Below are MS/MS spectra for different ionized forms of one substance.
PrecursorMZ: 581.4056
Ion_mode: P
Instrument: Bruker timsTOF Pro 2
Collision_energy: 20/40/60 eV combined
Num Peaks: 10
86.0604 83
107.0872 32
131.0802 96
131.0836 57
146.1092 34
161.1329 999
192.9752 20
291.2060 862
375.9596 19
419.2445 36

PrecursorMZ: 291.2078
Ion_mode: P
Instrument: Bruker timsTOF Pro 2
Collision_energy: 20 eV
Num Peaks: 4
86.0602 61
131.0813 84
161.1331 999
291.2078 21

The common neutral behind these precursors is 290.1992 from 581.4056 as [2M+H]+; 290.2005 from 291.2078 as [M+H]+.
Q: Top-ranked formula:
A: C17H26N2O2
Q: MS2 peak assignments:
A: from the [M+H]+ precursor, 161.1331 C12H17+; 131.0813 C5H11N2O2+; 86.0602 C4H8NO+
Q: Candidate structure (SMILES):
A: CC(NC(=O)C1COCCN1)c1ccc(C(C)(C)C)cc1
